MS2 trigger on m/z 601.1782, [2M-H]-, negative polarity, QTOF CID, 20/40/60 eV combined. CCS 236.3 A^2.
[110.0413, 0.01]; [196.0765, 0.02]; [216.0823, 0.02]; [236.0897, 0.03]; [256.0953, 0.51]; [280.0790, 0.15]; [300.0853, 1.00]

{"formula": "C14H14F3NO3", "fragments": "300.0853 C14H13F3NO3-; 280.0790 C14H12F2NO3-; 256.0953 C13H13F3NO-", "rdbe": "7", "name": "3-(4,4-difluorocyclohexaneamido)-4-fluorobenzoic acid", "smiles": "O=C(O)c1ccc(F)c(NC(=O)C2CCC(F)(F)CC2)c1"}
